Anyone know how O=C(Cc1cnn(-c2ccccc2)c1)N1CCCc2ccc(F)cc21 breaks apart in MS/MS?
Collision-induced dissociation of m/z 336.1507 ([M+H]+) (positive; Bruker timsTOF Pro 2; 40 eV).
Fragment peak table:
strong (>30%): 157.0767
medium (5-30%): 124.0562 [C7H7FN+] 128.0501 130.0655 [C9H8N+] 150.0354 [C8H5FNO+] 152.0873 [C9H11FN+] 185.0716 [C11H9N2O+] 336.1508 [C20H19FN3O+]
weak (<5%): 117.0572 [C8H7N+] 150.0720 [C9H9FN+] 160.0561 [C10H7FN+] 178.0671 [C10H9FNO+]
CCS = 187.0
